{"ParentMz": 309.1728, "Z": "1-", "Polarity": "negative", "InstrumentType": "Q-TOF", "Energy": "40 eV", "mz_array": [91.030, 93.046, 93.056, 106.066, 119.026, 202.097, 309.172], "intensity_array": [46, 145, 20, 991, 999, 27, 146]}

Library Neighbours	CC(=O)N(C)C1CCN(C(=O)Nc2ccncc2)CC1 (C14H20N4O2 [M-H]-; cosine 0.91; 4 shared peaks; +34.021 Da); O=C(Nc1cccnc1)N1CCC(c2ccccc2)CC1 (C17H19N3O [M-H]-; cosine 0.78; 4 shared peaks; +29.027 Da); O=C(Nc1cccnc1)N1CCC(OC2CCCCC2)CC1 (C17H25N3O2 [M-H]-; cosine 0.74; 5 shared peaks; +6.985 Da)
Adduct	[M-H]-
Neutral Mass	310.1794
Formula	C18H22N4O
Fragments	119.026 C6H3N2O-, 106.066 C7H8N-, 93.046 C5H5N2-
Smiles	CN(c1ccccc1)C1CCN(C(=O)Nc2ccncc2)CC1
Name	4-[methyl(phenyl)amino]-N-(pyridin-4-yl)piperidine-1-carboxamide
